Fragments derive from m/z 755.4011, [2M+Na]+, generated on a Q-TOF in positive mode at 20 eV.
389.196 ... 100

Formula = C21H26N4O2
Fragments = 389.196 C21H26N4NaO2+
